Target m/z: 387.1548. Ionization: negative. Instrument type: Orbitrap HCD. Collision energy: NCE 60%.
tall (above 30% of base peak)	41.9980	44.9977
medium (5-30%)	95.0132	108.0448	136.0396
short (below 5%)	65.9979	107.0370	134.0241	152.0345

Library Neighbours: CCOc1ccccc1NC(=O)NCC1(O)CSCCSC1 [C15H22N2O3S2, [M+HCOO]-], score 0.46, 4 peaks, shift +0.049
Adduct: [M+HCOO]-
Neutral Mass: 342.1580
Formula: C19H22N2O4
Fragments: 136.0396 C7H6NO2-, 108.0448 C6H6NO-, 95.0132 C5H3O2-, 44.9977 CHO2-, 41.9980 CNO-
Smiles: CC(O)(CCc1ccccc1)CNC(=O)Nc1ccc2c(c1)OCO2
